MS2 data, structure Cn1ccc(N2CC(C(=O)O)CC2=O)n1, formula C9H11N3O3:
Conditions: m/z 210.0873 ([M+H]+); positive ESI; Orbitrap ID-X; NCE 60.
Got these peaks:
strong (>30%): 110.0709 [C5H8N3+]
medium (5-30%): 81.0444 [C4H5N2+] 82.0522 [C4H6N2+] 83.0600 [C4H7N2+] 93.0444 [C5H5N2+]
weak (<5%): 42.0337 [C2H4N+] 53.0383 [C4H5+] 56.0492 [C3H6N+] 69.0444 [C3H5N2+] 108.0553 [C5H6N3+] 124.0502 [C5H6N3O+] 136.0867 [C7H10N3+]
